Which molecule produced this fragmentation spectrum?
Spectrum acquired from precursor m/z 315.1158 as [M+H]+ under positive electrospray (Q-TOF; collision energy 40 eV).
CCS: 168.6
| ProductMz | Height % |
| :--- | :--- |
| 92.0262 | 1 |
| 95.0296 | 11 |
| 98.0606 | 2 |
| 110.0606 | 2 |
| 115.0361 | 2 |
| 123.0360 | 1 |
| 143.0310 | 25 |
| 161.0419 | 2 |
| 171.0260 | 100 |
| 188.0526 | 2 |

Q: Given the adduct [M+H]+, what is the neutral mass? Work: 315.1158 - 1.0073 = 314.1085 Da.
Mass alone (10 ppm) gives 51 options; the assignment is C14H16F2N2O4, error +2.3 ppm, RDBE 7.
What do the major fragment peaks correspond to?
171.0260 C8H5F2O2+, loss of C6H12N2O2
143.0310 C7H5F2O+, loss of C7H12N2O3
95.0296 C6H4F+, loss of C8H13FN2O4
Annotation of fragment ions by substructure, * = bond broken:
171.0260 *C(=O)c1cccc(OC(F)F)c1
143.0310 *c1cccc(OC(F)F)c1
What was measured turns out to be NC(=O)C1(O)CCN(C(=O)c2cccc(OC(F)F)c2)CC1, i.e. C14H16F2N2O4.
